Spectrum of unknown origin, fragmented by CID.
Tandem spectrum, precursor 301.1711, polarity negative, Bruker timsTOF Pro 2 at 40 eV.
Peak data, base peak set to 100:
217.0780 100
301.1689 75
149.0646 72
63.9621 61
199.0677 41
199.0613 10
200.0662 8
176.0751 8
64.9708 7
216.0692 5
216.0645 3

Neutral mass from [M-H]-: 301.1711 + 1.0073 = 302.1784 Da.
10 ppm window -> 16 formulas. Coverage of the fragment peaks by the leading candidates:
C11H20F2N8 +1.6 ppm, 70%
C8H21F3N8O -2.2 ppm, 67%
C13H26N4O2S +2.4 ppm, 93%
C18H23FN2O -3.5 ppm, 73%
The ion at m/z 63.9621 discriminates the candidates: C13H26N4O2S gives O2S-, while C18H23FN2O offers no subformula.
Given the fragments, C13H26N4O2S is the most plausible formula (+2.4 ppm; RDBE 3).
Subformula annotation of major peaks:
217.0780 C7H13N4O2S-, loss of C6H12
216.0692 C7H12N4O2S-, loss of C6H13
199.0677 C7H11N4OS-, loss of C6H14O
176.0751 C7H14NO2S-, loss of C6H11N3
149.0646 C6H13O2S-, loss of C7H12N4
64.9708 HO2S-, loss of C13H24N4
63.9621 O2S-, loss of C13H25N4
Suggested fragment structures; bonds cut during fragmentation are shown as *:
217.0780 *S(=O)(=O)NCc1nnc(C(C)C)n1C
216.0692 *S(=O)(=O)NCc1nnc(C(C)C)n1C
176.0751 *CNS(=O)(=O)CCC(C)(C)C
149.0646 *S(=O)(=O)CCC(C)(C)C
Output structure CC(C)c1nnc(CNS(=O)(=O)CCC(C)(C)C)n1C, formula C13H26N4O2S.
